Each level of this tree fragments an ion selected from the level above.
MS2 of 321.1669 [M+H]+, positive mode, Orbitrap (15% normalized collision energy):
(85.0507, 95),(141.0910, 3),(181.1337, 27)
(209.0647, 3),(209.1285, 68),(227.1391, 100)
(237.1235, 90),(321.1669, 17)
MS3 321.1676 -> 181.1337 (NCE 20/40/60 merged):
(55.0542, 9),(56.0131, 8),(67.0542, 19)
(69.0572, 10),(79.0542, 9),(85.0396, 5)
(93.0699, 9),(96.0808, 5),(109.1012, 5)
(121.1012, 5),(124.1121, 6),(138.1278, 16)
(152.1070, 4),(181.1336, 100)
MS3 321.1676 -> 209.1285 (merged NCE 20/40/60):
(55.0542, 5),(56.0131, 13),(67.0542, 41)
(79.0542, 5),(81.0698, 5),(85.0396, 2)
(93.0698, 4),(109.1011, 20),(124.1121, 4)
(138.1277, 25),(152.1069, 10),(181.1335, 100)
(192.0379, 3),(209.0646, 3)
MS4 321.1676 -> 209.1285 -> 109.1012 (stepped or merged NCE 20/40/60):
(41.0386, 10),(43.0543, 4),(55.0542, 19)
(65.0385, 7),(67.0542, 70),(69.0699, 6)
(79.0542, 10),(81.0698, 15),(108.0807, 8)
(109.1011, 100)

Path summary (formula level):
C14H21N6O3+ -(C4H4N4O2)-> C10H17N2O+
C14H21N6O3+ -(C3H4N4O)-> C11H17N2O2+ -(C3H4N2O2)-> C8H13+
Formula	C14H20N6O3
Smiles	CCC1CCC2(CC1)NC(=O)N(CC(=O)Nc1ncn[nH]1)C2=O
